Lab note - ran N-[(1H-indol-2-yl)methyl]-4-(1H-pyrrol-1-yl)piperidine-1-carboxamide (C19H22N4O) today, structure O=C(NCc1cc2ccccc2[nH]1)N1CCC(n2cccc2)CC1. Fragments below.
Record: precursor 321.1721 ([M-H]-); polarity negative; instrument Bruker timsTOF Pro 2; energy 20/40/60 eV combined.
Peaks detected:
171.0565(100)|116.0505(11)|
192.1127(6)|321.1723(5)
